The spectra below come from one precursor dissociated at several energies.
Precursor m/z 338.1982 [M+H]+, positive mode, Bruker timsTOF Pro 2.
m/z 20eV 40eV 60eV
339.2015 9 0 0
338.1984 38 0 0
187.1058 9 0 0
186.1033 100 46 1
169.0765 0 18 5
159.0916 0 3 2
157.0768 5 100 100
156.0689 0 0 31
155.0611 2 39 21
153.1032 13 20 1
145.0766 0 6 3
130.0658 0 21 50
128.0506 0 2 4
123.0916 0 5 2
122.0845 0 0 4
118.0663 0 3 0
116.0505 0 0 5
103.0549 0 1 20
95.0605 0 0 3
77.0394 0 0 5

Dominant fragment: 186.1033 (C11H12N3+) at low energy, 157.0768 (C10H9N2+) at high energy.
- Main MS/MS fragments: 186.1033 C11H12N3+; 169.0765 C11H9N2+; 157.0768 C10H9N2+; 156.0689 C10H8N2+; 155.0611 C10H7N2+; 153.1032 C8H13N2O+; 130.0658 C9H8N+; 103.0549 C8H7+
- What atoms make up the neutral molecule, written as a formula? C19H23N5O
- Assigned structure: Cn1nccc1C1OCCC1CNCc1ccccc1-n1ccnc1
- Proper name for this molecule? {[2-(1H-imidazol-1-yl)phenyl]methyl}({[(2R,3S)-2-(1-methyl-1H-pyrazol-5-yl)oxolan-3-yl]methyl})amine
